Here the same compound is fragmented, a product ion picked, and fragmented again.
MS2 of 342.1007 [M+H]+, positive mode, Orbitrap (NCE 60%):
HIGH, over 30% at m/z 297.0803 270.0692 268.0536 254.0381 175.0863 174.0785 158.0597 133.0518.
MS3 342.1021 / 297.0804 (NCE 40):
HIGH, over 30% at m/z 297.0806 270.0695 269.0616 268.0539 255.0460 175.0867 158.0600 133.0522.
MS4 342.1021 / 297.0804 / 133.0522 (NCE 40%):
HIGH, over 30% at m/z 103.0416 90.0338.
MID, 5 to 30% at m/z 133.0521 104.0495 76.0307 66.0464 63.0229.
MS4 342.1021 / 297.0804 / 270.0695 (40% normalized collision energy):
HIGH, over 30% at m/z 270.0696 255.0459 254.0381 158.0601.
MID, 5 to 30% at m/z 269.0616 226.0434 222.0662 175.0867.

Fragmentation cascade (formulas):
C16H16N5O2S+, minus CH3NO gives C15H13N4OS+, minus CHN gives C14H12N3OS+
Question: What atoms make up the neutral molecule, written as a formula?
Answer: C16H15N5O2S
Question: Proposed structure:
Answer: c1(-c2ccc(OC)cc2)ccnn1-c1ccc(SCC(N)=O)nn1
